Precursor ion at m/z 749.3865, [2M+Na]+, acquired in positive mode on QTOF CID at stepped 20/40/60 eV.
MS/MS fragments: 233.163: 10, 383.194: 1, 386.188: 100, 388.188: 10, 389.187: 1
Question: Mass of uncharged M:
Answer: 363.1980
Question: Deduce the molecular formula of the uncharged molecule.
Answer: C19H29N3O2S
Question: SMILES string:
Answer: CC1CCCN(C(=O)C2CCN(C(=O)NCCc3cccs3)CC2)C1
